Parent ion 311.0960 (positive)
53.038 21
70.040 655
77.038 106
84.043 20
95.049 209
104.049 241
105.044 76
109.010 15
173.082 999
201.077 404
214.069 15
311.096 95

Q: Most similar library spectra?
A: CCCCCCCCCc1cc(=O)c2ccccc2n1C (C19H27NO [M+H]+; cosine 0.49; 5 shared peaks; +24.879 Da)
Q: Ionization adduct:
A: [M+H]+
Q: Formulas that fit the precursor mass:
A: C16H14N4OS (-0.4 ppm), C14H16FN2O3P (+1.5 ppm), C12H20Cl2F4 (+2.9 ppm), C15H18O5S (+4.0 ppm), C18H15ClN2O (+4.6 ppm); 30 CHNOPSFCl formulas within 5 ppm
Q: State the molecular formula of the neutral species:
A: C16H14N4OS
Q: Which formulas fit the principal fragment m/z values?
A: 201.077 C10H9N4O+, 173.082 C9H9N4+, 104.049 C7H6N+, 77.038 C6H5+, 70.040 C2H4N3+
Q: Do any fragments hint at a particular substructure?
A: 77.038 = phenyl
Q: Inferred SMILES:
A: c1ccccc1SC(C(=O)Nn1cnnc1)c1ccccc1
Q: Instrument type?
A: Orbitrap ID-X
Q: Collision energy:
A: stepped or merged NCE 15/20/60
